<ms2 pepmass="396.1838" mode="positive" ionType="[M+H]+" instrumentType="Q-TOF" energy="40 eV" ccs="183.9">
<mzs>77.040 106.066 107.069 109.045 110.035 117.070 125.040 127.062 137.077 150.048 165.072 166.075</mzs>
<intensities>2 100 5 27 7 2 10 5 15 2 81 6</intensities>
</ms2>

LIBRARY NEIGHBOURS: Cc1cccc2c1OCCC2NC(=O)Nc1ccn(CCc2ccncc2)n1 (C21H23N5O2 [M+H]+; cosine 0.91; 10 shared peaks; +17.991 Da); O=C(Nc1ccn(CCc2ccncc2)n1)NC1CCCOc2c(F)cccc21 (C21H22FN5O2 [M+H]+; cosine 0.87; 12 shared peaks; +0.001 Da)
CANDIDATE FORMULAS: C21H22FN5O2 (+1.9 ppm), C16H23ClFN9 (+4.1 ppm), C15H29N3O7S (+9.9 ppm); 85 CHNOPSFCl formulas within 10 ppm
FORMULA: C21H22FN5O2
FRAGMENTS: 165.072 C10H10FO+; 137.077 C9H10F+; 127.062 C4H7N4O+; 125.040 C7H6FO+; 110.035 C4H4N3O+; 109.045 C7H6F+
NAME: 1-(8-fluoro-2,3,4,5-tetrahydro-1-benzoxepin-5-yl)-3-{1-[2-(pyridin-4-yl)ethyl]-1H-pyrazol-3-yl}urea
SMILES: O=C(Nc1ccn(CCc2ccncc2)n1)NC1CCCOc2cc(F)ccc21
